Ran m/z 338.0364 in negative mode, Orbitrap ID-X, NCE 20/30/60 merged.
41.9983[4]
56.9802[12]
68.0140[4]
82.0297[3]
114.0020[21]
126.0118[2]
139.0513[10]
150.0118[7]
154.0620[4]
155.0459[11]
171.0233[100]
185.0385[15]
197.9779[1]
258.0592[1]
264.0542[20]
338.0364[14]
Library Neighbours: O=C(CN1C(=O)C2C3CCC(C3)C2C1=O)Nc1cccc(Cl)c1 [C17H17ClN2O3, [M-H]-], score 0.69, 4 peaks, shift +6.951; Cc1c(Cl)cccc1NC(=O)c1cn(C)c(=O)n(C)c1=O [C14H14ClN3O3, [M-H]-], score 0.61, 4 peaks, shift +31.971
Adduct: [M-H]-
Neutral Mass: 339.0444
Formula: C14H14ClN3O3S
Smiles: Cn1c(SCC(=O)Nc2ccc(Cl)cc2)cc(=O)n(C)c1=O
